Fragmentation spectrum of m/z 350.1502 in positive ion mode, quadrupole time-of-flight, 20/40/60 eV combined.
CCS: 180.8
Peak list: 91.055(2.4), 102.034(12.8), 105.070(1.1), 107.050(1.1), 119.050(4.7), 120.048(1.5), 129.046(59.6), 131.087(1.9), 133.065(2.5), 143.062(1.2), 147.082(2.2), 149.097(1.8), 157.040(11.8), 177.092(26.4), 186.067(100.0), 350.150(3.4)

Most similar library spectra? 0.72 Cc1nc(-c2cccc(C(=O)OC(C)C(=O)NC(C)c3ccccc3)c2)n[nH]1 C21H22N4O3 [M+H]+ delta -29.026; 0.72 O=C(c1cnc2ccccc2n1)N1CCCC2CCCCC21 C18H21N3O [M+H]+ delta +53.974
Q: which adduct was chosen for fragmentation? [M+H]+
Anyone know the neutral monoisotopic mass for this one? 349.1426
Candidate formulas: C20H19N3O3 (+0.8 ppm), C17H20FN3O4 (-2.5 ppm), C15H19F4N3O2 (+4.5 ppm), C13H16FN9O2 (+5.2 ppm), C15H25FNO5P (-7.2 ppm); 65 CHNOPSFCl formulas within 10 ppm
Molecular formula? C20H19N3O3
Which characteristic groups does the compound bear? amide; benzene ring; furan
Structure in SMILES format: O=C(c1nncc2ccccc12)N1CC2(CCOCC2)C1c1ccco1
